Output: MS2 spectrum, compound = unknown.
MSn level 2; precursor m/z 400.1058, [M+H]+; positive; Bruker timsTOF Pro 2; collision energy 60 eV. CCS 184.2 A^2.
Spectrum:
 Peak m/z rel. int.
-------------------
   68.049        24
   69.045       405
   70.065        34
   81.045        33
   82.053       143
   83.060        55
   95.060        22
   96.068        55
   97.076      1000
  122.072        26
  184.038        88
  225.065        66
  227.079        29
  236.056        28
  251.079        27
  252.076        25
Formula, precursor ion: C16H17F3N5O2S+
What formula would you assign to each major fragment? 97.076 C5H9N2+; 83.060 C4H7N2+; 82.053 C4H6N2+; 70.065 C4H8N+; 69.045 C3H5N2+
m/z 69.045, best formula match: C3H5N2+
What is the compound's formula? C16H16F3N5O2S
RDB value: 10
2D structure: CN1CCN(S(=O)(=O)c2ccc(C(F)(F)F)cc2C#N)CC1c1ncc[nH]1
